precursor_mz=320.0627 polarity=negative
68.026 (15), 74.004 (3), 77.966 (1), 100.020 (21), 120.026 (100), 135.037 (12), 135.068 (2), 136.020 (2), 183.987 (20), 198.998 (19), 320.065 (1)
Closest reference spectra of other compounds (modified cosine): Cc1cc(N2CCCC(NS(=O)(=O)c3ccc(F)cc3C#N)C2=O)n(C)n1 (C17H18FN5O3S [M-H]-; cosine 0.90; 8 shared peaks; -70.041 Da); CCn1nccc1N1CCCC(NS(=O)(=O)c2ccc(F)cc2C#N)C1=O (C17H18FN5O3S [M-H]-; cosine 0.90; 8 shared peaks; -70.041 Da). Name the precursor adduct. [M-H]-. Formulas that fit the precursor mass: C13H12FN5O2S (+1.3 ppm), C12H11N5O6 (-3.0 ppm), C8H12F5N5OS (+5.3 ppm), C10H16N3O7P (-8.1 ppm); 69 CHNOPSFCl formulas within 10 ppm. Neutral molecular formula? C13H12FN5O2S. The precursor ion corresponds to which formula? C13H11FN5O2S-. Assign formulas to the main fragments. 183.987 C7H3FNO2S-, 120.026 C7H3FN-, 100.020 C7H2N-. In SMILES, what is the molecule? N#Cc1cc(F)ccc1S(=O)(=O)NC1CCCn2ncnc21. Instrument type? Bruker timsTOF Pro 2. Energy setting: 40 eV. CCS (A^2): 167.4.
